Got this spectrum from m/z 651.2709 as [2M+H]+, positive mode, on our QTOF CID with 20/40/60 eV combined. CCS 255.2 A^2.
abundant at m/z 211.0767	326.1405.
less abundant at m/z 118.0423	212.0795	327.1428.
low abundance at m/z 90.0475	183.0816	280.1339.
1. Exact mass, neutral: 325.1314
2. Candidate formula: C19H19NO4
3. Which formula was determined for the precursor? C38H39N2O8+
4. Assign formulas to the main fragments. 326.1405 C19H20NO4+, 211.0767 C14H11O2+, 118.0423 C8H6O+
5. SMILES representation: O=C(O)C1CCCN1C(=O)c1ccc(COc2ccccc2)cc1
